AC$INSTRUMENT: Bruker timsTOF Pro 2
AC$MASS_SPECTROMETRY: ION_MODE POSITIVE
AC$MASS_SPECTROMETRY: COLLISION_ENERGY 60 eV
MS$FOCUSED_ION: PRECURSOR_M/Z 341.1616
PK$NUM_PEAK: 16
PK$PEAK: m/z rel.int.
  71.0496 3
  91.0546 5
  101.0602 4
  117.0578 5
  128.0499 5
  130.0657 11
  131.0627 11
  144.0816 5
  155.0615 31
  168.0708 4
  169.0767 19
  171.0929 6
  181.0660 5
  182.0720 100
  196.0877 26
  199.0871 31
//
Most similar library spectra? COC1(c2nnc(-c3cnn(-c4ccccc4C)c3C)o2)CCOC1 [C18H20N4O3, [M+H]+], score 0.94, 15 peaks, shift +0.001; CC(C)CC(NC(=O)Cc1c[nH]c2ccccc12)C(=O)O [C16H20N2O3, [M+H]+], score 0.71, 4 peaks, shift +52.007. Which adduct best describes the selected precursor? [M+H]+. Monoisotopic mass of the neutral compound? 340.1535. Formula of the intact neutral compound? C18H20N4O3. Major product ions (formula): 171.0929 C11H11N2+; 169.0767 C11H9N2+; 155.0615 C10H7N2+; 101.0602 C5H9O2+; 91.0546 C7H7+. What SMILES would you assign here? Cc1cccc(-n2ncc(-c3nnc(C4(OC)CCOC4)o3)c2C)c1. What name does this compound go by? 2-(3-methoxyoxolan-3-yl)-5-[5-methyl-1-(3-methylphenyl)-1H-pyrazol-4-yl]-1,3,4-oxadiazole.
